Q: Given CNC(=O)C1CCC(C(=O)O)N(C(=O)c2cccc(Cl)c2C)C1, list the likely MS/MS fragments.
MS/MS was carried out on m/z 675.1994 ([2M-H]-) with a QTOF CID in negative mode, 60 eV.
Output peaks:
Peak	质荷比	相对强度	归属
1	293.1057	100	C15H18ClN2O2-
2	337.0954	55	C16H18ClN2O4-
3	112.0765	48	C6H10NO-
4	168.0223	26	C8H7ClNO-
5	236.0841	19	C13H15ClNO-
6	265.1105	12	C14H18ClN2O-
7	218.0754	8	C13H13ClN-
8	125.0156	6	C7H6Cl-
9	167.0819	4	C8H11N2O2-
10	139.0881	3	C7H11N2O-
11	82.0679	3	C5H8N-
